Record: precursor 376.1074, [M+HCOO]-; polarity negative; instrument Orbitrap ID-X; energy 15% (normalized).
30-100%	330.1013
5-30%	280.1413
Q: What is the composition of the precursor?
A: C18H19ClN3O4-
Q: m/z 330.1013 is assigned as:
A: C17H17ClN3O2-
Q: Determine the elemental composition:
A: C17H18ClN3O2
Q: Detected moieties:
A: amide, benzene ring, pyridine, aryl chloride
Q: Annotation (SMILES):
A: NC(=O)C1(NC(=O)c2ccc(Cl)c3ncccc23)CCCCC1
Q: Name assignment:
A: N-(1-carbamoylcyclohexyl)-8-chloroquinoline-5-carboxamide
